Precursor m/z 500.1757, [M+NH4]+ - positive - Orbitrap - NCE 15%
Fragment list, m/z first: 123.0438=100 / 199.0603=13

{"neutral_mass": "482.1424", "candidate_formulas": "C22H26O12 (-1.1 ppm), C10H25F6N8O3PS (+1.4 ppm), C14H18F4N10O5 (+4.4 ppm), C18H22N6O10 (+4.4 ppm), C17H36Cl2N2O5S2 (-5.0 ppm); 199 CHNOPSFCl formulas within 5 ppm", "formula": "C22H26O12", "precursor_ion": "C22H30NO12+", "class": "Hydrolyzable tannins", "smiles": "O=C(OCc1ccc(OC2OC(CO)C(O)C(O)C2O)c(O)c1)c1cc(OC)c(O)c(OC)c1"}
